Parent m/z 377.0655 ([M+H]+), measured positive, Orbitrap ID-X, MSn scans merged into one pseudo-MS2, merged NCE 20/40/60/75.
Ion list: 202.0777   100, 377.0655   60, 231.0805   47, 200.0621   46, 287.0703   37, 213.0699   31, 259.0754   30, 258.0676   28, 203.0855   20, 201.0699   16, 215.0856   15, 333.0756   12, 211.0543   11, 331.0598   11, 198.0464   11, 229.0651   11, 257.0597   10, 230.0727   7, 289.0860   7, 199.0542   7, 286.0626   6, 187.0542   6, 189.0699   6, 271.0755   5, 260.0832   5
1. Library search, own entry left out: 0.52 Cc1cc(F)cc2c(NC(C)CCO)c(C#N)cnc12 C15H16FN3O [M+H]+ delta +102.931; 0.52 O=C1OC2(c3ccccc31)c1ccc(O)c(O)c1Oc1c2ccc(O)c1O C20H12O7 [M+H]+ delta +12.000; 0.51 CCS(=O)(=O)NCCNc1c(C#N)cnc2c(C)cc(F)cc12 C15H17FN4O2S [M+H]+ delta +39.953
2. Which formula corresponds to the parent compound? C21H12O7
3. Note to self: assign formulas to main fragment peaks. 333.0756 C20H13O5+; 331.0598 C20H11O5+; 287.0703 C19H11O3+; 259.0754 C18H11O2+; 258.0676 C18H10O2+
4. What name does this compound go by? 6-Carboxyfluorescein
5. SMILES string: c1cc(C(=O)O)cc2c1C(=O)OC21c2ccc(O)cc2Oc2cc(O)ccc21
